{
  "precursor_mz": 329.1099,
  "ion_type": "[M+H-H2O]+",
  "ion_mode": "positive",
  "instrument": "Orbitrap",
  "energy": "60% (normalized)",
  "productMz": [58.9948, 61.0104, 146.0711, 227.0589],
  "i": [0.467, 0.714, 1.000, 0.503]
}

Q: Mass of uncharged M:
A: 346.1133
Q: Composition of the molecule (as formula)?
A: C13H22N4O3S2
Q: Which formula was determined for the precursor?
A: C13H21N4O2S2+
Q: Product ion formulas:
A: 227.0589 C8H11N4O2S+; 146.0711 C8H8N3+; 61.0104 C2H5S+
Q: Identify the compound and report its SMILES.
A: C1CC1CNS(=O)(=O)c1ccc(NCC(C)(O)CSC)nn1
Q: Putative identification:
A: N-(cyclopropylmethyl)-6-{[2-hydroxy-2-methyl-3-(methylsulfanyl)propyl]amino}pyridazine-3-sulfonamide
